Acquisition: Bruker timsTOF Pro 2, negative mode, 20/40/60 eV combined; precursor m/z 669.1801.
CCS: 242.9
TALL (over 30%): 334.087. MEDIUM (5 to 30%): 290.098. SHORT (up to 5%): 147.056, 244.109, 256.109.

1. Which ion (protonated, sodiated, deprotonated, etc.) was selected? [2M-H]-
2. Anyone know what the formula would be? C15H17N3O4S
3. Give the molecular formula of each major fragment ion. 244.109 C13H14N3O2-; 147.056 C8H7N2O-
4. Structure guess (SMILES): Cn1c(=O)[nH]c2ccc(C(=O)NC3(C(=O)O)CCSCC3)cc21
